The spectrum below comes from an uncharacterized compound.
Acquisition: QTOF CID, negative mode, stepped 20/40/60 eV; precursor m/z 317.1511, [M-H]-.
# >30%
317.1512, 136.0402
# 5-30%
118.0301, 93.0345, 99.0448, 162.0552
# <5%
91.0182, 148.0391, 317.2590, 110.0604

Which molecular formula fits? C17H22N2O4
Structure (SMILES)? C1(C(=O)N2CCOCC2)CCCN(C(=O)c2ccccc2O)C1
